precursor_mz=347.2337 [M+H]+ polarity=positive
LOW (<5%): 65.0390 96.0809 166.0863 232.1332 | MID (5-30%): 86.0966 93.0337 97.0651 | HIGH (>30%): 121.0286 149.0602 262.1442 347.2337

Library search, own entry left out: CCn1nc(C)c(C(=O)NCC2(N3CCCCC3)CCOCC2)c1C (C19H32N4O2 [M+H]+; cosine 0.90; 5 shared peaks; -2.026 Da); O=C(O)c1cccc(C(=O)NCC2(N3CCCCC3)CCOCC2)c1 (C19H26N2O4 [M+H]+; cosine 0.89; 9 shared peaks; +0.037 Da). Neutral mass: 346.2256. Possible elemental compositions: C20H30N2O3 (+2.3 ppm), C19H35ClO3 (-3.0 ppm), C10H28F2N8O3 (+3.4 ppm), C20H30F4 (-5.6 ppm); 19 CHNOPSFCl formulas within 10 ppm. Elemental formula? C20H30N2O3. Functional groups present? amide, tertiary amine, benzene ring, piperidine. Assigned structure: C1COCCC1(CNC(=O)c1ccc(OCC)cc1)N1CCCCC1. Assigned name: 4-ethoxy-N-{[4-(piperidin-1-yl)oxan-4-yl]methyl}benzamide. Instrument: Bruker timsTOF Pro 2. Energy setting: stepped 20/40/60 eV. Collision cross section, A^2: 189.1.
